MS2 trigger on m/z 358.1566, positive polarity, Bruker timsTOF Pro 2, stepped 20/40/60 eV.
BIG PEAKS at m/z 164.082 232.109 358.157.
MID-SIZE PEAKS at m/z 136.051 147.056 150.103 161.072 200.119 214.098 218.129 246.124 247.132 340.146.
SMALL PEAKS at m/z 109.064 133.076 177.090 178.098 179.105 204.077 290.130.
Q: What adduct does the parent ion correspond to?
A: [M+H]+
Q: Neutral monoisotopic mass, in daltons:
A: 357.1489
Q: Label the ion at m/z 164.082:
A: C8H10N3O+
Q: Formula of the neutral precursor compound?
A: C19H20FN3O3
Q: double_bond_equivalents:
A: 11
Q: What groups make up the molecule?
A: amide; benzene ring; pyridine; aryl fluoride
Q: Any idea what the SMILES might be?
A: CCC(Oc1ccccc1F)C(=O)Nc1ccc(NC(=O)C2CC2)nc1
Q: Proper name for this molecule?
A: N-{5-[2-(2-fluorophenoxy)butanamido]pyridin-2-yl}cyclopropanecarboxamide
